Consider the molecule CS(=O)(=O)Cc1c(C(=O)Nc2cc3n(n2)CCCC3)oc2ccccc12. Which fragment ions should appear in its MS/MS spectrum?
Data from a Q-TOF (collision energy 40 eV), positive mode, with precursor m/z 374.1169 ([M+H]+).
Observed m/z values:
131.0498	12
147.0448	6
149.0953	12
159.0447	29
164.0826	16
174.1032	6
175.0399	13
176.0829	66
238.0980	5
239.1053	6
250.1348	6
266.1292	50
267.1372	39
276.1137	7
277.1188	25
294.1243	100
CCS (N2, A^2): 188.4
